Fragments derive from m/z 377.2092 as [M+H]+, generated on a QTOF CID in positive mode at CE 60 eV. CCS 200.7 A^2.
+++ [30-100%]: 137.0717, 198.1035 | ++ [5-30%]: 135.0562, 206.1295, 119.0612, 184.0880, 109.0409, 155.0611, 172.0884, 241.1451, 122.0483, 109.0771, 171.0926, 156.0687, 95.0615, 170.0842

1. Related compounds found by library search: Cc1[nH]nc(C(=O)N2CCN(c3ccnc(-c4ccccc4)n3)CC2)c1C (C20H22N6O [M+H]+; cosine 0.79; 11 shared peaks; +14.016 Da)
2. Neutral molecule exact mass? 376.2012
3. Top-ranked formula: C21H24N6O
4. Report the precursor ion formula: C21H25N6O+
5. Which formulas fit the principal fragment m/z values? 206.1295 C11H16N3O+; 198.1035 C12H12N3+; 137.0717 C7H9N2O+; 135.0562 C7H7N2O+; 119.0612 C7H7N2+
6. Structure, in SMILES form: CC(C)c1[nH]ncc1C(=O)N1CCN(c2ccnc(-c3ccccc3)n2)CC1
